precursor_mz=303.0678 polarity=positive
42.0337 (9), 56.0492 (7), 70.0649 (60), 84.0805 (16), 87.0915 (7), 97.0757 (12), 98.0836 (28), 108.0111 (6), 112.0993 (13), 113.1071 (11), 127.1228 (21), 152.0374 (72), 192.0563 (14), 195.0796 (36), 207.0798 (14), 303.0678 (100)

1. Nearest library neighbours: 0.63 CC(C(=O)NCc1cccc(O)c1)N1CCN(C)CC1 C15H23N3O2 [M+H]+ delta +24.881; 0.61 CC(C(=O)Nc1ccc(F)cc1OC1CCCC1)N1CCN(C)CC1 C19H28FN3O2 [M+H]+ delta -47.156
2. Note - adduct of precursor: [M+H]+
3. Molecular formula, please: C8H18N2O6S2
4. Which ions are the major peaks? 207.0798 C7H15N2O3S+; 195.0796 C6H15N2O3S+; 192.0563 C6H12N2O3S+; 152.0374 C4H10NO3S+; 127.1228 C7H15N2+; 98.0836 C5H10N2+; 84.0805 C5H10N+; 70.0649 C4H8N+
5. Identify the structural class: Organoheterocyclic compounds > Diazinanes > Piperazines
6. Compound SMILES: O=S(=O)(O)CCN1CCN(CCS(=O)(=O)O)CC1
7. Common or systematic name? PIPES
8. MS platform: Orbitrap ID-X
9. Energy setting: stepped or merged NCE 20/45/60
